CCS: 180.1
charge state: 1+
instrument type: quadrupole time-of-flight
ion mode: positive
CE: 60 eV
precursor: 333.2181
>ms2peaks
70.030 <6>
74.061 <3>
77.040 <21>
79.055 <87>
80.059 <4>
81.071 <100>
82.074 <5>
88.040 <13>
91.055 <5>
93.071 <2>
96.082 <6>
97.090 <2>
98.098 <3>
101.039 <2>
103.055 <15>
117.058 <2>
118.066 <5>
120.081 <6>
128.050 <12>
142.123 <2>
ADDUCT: [M+H]+
FORMULA: C19H28N2O3
SMILES: CCOC(CNC(=O)N1CCOCC2(CCC2)C1)c1ccccc1
